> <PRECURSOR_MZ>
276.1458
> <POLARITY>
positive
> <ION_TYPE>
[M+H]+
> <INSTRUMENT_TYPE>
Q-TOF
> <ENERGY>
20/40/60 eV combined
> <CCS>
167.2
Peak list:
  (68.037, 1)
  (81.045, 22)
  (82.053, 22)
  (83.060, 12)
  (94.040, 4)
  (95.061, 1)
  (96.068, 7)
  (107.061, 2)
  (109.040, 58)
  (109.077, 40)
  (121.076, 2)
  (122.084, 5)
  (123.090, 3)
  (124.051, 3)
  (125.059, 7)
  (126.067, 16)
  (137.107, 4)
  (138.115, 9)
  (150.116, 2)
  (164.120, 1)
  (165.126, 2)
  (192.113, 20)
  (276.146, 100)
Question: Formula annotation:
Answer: C13H17N5O2
Question: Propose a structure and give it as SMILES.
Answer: Cn1cncc1C(=O)NC1CCCC1Oc1cn[nH]c1
